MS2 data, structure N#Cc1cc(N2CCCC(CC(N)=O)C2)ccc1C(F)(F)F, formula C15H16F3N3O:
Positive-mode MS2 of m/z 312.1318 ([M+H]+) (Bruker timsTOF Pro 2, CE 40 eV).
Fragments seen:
79.0546 121
81.0701 181
152.0313 145
159.0359 124
179.0426 999
197.0329 253
199.0484 289
205.0579 224
213.0682 248
225.0664 122
247.1050 179
251.0800 183
252.0892 201
253.0945 200
277.0959 149
295.1061 691
